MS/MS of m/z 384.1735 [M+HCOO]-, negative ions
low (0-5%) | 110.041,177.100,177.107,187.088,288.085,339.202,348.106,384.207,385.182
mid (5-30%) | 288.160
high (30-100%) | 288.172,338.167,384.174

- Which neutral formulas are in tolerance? C17H23F2N3O2 (-1.6 ppm), C20H22FN3O (+1.8 ppm), C13H30N3O3PS (+2.2 ppm), C14H27ClFN3O3 (+8.3 ppm), C11H26ClN7O3 (-9.6 ppm); 31 CHNOPSFCl formulas within 10 ppm
- Best-fit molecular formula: C17H23F2N3O2
- PRECURSOR_FORMULA: C18H24F2N3O4-
- Proposed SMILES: CC1(NC(=O)NC2CCN(c3ccccc3OC(F)F)C2)CCC1
- What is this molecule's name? 1-{1-[2-(difluoromethoxy)phenyl]pyrrolidin-3-yl}-3-(1-methylcyclobutyl)urea
- MS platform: Bruker timsTOF Pro 2
- Collision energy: 20 eV
- Collision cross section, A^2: 189.9
